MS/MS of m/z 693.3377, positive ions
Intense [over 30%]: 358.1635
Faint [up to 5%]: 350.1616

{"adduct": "[2M+Na]+", "formula": "C19H21N5O", "fragments": "358.1635 C19H21N5NaO+", "instrument": "Bruker timsTOF Pro 2", "collision_energy": "stepped 20/40/60 eV", "ccs": "267.3"}
